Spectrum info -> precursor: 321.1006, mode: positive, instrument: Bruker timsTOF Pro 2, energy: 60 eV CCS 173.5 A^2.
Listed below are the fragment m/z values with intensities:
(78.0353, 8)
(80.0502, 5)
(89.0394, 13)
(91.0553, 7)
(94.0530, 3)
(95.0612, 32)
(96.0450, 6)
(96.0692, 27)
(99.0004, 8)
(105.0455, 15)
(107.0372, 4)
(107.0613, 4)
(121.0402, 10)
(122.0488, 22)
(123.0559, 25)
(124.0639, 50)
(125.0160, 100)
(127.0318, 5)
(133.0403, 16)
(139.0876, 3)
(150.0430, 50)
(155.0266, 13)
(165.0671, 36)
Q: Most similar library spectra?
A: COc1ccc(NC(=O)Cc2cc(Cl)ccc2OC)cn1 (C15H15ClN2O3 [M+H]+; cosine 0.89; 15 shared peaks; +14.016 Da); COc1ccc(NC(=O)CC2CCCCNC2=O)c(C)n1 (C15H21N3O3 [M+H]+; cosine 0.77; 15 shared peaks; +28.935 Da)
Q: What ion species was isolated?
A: [M+H]+
Q: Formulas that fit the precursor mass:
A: C16H17ClN2O3 (+1.7 ppm), C10H18F2O9 (+4.5 ppm), C14H14ClFN6 (-6.0 ppm), C19H13FN2O2 (-8.7 ppm); 74 CHNOPSFCl formulas within 10 ppm
Q: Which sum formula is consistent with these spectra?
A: C16H17ClN2O3
Q: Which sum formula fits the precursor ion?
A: C16H18ClN2O3+
Q: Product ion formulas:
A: 150.0430 C7H6N2O2+, 133.0403 C7H5N2O+, 125.0160 C7H6Cl+, 124.0639 C6H8N2O+, 123.0559 C6H7N2O+, 105.0455 C6H5N2+, 96.0692 C5H8N2+, 95.0612 C5H7N2+
Q: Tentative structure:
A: COc1ccc(NC(=O)Cc2c(Cl)cccc2OC)c(C)n1
